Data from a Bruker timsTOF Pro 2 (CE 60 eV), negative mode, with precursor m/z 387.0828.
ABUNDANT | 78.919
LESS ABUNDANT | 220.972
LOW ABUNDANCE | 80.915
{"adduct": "[M-H]-", "neutral_mass": "388.0899", "formula": "C18H21BrN4O", "precursor_ion": "C18H20BrN4O-", "fragments": "220.972 C9H6BrN2-, 78.919 Br-", "diagnostic_ions": "78.919 = bromide", "smiles": "COCCn1nc(C)c(CNc2ccnc3cc(Br)ccc23)c1C"}
